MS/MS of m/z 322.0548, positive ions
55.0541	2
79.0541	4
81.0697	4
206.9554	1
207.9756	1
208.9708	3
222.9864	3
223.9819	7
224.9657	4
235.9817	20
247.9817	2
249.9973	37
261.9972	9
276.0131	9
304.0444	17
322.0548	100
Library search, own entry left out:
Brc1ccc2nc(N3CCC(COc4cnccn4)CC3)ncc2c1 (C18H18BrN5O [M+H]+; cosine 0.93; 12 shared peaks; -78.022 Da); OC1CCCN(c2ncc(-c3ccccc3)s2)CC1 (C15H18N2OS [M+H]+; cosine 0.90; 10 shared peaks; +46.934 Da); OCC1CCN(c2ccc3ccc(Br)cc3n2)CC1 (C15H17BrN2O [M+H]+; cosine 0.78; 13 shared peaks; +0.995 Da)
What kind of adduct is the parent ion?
[M+H]+
From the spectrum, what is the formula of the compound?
C14H16BrN3O
What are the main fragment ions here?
304.0444 C14H15BrN3+; 276.0131 C12H11BrN3+; 261.9972 C11H9BrN3+; 249.9973 C10H9BrN3+; 235.9817 C9H7BrN3+; 223.9819 C8H7BrN3+; 81.0697 C6H9+; 79.0541 C6H7+
Loss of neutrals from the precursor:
H2O (water) to 304.0444
From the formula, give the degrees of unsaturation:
8
Structure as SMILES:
OCC1CCCN(c2ncc3cc(Br)ccc3n2)C1
Instrument:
Orbitrap ID-X
Energy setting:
NCE 20/45/60 merged
